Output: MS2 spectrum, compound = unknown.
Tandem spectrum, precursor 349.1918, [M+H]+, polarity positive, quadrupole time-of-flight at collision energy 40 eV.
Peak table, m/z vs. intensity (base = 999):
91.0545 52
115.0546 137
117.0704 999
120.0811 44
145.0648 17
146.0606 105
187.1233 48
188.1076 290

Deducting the [M+H]+ adduct from the precursor gives 349.1918 - 1.0073 = 348.1845 Da.
Accurate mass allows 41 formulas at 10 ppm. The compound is C22H24N2O2 (+2.1 ppm, 12 rings plus double bonds).
Reading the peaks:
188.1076 C12H14NO+, loss of C10H11NO
187.1233 C12H15N2+, loss of C10H10O2
146.0606 C9H8NO+, loss of C13H17NO
120.0811 C8H10N+, loss of C14H15NO2
117.0704 C9H9+, loss of C13H16N2O2
115.0546 C9H7+, loss of C13H18N2O2
91.0545 C7H7+, loss of C15H18N2O2; benzyl/tropylium
Match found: C22H24N2O2 / C(CCC(=O)N1Cc2ccccc2C1)NC(=O)C1(c2ccccc2)CC1
